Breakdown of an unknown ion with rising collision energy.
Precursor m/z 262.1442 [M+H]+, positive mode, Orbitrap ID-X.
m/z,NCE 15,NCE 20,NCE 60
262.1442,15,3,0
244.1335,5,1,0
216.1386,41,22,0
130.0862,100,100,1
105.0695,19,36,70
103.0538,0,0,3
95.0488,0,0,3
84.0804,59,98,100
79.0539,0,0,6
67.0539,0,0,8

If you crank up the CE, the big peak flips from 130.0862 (C6H12NO2+) to 84.0804 (C5H10N+).
MS2 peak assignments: 216.1386 C14H18NO+; 130.0862 C6H12NO2+; 105.0695 C8H9+; 84.0804 C5H10N+. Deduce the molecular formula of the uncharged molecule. C15H19NO3. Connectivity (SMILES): C1CCC(NC(=O)Cc2cccc(C)c2)(C(=O)O)C1.
